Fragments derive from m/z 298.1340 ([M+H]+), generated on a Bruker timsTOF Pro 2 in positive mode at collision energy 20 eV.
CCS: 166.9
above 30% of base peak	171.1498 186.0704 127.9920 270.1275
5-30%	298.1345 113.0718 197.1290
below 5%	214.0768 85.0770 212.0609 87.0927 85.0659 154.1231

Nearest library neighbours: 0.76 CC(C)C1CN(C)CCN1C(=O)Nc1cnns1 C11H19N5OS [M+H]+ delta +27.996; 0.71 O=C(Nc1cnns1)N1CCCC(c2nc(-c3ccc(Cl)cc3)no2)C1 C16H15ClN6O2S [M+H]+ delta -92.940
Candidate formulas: C20H15N3 (+0.4 ppm), C12H19N5O2S (+2.6 ppm), C11H21ClFN3O3 (+4.0 ppm), C11H23NO6S (+7.1 ppm), C14H17F2N3O2 (-7.3 ppm); 26 CHNOPSFCl formulas within 10 ppm
Anyone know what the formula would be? C12H19N5O2S
Give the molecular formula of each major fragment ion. 214.0768 C7H12N5OS+, 197.1290 C10H17N2O2+, 171.1498 C9H19N2O+, 127.9920 C3H2N3OS+, 113.0718 C5H9N2O+
What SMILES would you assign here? CC(C)(C)C(=O)N1CCN(C(=O)Nc2cnns2)CC1
Name: 4-(2,2-dimethylpropanoyl)-N-(1,2,3-thiadiazol-5-yl)piperazine-1-carboxamide
